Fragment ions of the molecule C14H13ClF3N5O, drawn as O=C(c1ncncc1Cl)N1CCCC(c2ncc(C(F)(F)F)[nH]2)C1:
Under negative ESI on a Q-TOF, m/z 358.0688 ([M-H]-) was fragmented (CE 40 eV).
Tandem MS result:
strong (>30%): 216.075 [C9H9F3N3-] 161.033 [C6H4F3N2-]
medium (5-30%): 244.071 [C10H9F3N3O-] 358.067 [C14H12ClF3N5O-] 148.025 188.045 [C7H5F3N3-] 187.049 [C8H6F3N2-] 201.064 [C9H8F3N2-]
weak (<5%): 294.096 [C13H11F3N5-] 175.049 [C7H6F3N2-] 239.048 214.060 [C9H7F3N3-] 88.000
CCS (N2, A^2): 195.3
